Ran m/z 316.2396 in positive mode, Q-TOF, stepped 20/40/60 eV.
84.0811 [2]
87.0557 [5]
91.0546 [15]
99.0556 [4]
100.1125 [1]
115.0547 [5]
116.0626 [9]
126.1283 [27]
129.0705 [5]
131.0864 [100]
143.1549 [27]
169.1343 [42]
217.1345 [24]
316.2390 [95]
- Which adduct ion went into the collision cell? [M+H]+
- Formulas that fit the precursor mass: C16H30FN3O2 (+0.4 ppm), C19H29N3O (+4.0 ppm), C16H33N3OS (-6.7 ppm), C14H29F4N3 (+8.1 ppm); 8 CHNOPSFCl formulas within 10 ppm
- Candidate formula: C19H29N3O
- Fragmentation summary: 169.1343 C9H17N2O+, 143.1549 C8H19N2+, 131.0864 C10H11+
- Structure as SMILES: c12ccc(CNC(=O)NCCN3CCC(C)CC3)cc1CCC2
